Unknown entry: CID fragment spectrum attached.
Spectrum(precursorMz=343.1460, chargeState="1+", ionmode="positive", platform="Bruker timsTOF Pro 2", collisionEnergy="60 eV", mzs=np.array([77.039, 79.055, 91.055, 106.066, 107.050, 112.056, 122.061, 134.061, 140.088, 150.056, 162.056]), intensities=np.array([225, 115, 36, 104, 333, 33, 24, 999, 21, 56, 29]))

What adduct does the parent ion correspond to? [M+H]+
Which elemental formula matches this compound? C19H19FN2O3
Write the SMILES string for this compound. N1(CCC(=O)N(CC)c2cccc(F)c2)C(=O)COc2ccccc21
